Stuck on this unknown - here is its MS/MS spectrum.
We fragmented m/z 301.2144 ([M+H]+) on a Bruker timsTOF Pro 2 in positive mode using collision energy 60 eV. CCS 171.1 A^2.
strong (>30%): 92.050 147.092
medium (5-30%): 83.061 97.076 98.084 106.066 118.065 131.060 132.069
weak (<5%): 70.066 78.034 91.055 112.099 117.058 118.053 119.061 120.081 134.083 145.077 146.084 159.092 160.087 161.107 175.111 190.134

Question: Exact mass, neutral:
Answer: 300.2062
Question: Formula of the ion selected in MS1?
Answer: C16H25N6+
Question: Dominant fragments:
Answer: 147.092 C9H11N2+; 132.069 C8H8N2+; 118.065 C8H8N+; 106.066 C7H8N+; 98.084 C5H10N2+; 97.076 C5H9N2+; 92.050 C6H6N+; 83.061 C4H7N2+
Question: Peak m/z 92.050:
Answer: C6H6N+
Question: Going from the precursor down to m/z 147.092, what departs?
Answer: C7H14N4
Question: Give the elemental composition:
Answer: C16H24N6
Question: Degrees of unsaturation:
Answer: 8
Question: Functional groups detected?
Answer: tertiary amine; pyridine; piperazine
Question: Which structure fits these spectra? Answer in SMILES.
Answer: CCn1c(C)nnc1CN1CCN(Cc2ccncc2)CC1
